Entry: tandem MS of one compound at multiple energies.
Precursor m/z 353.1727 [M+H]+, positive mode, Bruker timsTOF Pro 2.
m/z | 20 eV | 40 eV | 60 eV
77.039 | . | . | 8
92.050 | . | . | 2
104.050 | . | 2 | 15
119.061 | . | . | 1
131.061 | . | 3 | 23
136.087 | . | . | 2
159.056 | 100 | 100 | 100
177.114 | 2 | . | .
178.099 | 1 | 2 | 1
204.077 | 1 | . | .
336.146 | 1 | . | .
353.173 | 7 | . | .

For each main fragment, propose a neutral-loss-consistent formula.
159.056 C9H7N2O+, 131.061 C8H7N2+, 104.050 C7H6N+
Elemental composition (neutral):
C18H20N6O2
Exam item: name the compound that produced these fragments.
5-methyl-N-[(2R,3R)-2-(1-methyl-1H-pyrazol-5-yl)-6-oxopiperidin-3-yl]pyrazolo[1,5-a]pyridine-3-carboxamide
SMILES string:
Cc1ccn2ncc(C(=O)NC3CCC(=O)NC3c3ccnn3C)c2c1
